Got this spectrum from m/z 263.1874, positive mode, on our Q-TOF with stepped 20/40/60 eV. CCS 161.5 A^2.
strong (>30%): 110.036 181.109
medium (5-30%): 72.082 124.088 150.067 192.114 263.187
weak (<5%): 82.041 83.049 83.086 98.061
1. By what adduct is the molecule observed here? [M+H]+
2. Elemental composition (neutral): C14H22N4O
3. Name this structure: 1-(1-cyclohexyl-1H-pyrazol-5-yl)-3-methyl-3-(prop-2-en-1-yl)urea
4. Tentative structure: C=CCN(C)C(=O)Nc1ccnn1C1CCCCC1
